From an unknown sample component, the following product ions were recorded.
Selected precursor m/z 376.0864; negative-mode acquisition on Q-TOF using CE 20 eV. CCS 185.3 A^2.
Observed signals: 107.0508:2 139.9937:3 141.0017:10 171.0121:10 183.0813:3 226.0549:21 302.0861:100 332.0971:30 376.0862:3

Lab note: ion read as [M-H]-, so M = 376.0864 + 1.0073 = 377.0937 Da.
Formula: C18H19NO6S, +1.0 ppm, RDBE 10 (one of 127 candidates at 10 ppm).
Given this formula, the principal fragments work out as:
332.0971 C17H18NO4S-, loss of carbon dioxide (CO2)
302.0861 C16H16NO3S-, loss of C2H2O3
226.0549 C10H12NO3S-, loss of C8H6O3
171.0121 C7H7O3S-, loss of C11H11NO3
141.0017 C6H5O2S-, loss of C12H13NO4
The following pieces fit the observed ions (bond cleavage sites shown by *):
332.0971 *c1cc(S(=O)(=O)N2CCOCC2c2ccccc2)ccc1OC
302.0861 *c1ccc(S(=O)(=O)N2CCOCC2c2ccccc2)cc1*
226.0549 *S(=O)(=O)N1CCOCC1c1ccccc1
171.0121 *c1cc(S(*)(=O)=O)ccc1OC
With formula C18H19NO6S, the structure that explains the spectrum is COc1ccc(S(=O)(=O)N2CCOCC2c2ccccc2)cc1C(=O)O.
